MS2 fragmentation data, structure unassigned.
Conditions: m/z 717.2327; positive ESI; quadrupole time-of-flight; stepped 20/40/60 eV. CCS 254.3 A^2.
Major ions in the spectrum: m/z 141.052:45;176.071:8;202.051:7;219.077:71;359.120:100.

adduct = [2M+H]+
formula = C19H16F2N2O3
groups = amide, imide, benzene ring, aryl fluoride
smiles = CC(NC(=O)c1ccc(N2C(=O)CCC2=O)cc1)c1ccc(F)cc1F
